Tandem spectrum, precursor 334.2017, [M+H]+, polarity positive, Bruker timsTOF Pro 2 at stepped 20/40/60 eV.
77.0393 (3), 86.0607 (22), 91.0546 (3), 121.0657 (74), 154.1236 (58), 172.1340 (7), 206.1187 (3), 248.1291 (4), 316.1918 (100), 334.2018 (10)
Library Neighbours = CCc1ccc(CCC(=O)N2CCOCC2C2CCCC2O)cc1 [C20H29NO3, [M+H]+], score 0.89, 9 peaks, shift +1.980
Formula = C19H27NO4
Precursor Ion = C19H28NO4+
Fragments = 316.1918 C19H26NO3+; 154.1236 C9H16NO+; 121.0657 C8H9O+
Diagnostic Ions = 121.0657 = methoxybenzyl, 91.0546 = benzyl/tropylium, 77.0393 = phenyl
Groups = amide; alcohol; methoxy; benzene ring; morpholine
Name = 1-[3-(2-hydroxycyclopentyl)morpholin-4-yl]-3-(4-methoxyphenyl)propan-1-one
Smiles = COc1ccc(CCC(=O)N2CCOCC2C2CCCC2O)cc1
